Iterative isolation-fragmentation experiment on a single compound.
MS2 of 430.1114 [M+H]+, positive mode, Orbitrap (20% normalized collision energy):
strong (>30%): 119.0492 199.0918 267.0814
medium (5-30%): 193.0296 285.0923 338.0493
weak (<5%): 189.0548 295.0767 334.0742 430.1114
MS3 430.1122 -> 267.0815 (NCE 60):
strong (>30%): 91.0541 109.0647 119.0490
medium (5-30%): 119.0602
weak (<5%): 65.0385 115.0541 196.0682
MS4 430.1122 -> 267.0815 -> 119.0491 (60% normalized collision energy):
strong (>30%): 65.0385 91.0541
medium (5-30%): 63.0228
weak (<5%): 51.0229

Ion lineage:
C22H21FNO5S+ -(C5H9NO3S)-> C17H12FO2+ -(C9H5FO)-> C8H7O+
{"formula": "C22H20FNO5S", "smiles": "Cc1ccc(C(O)=C2C(=O)C(=O)N(C3CCS(=O)(=O)C3)C2c2ccccc2F)cc1"}
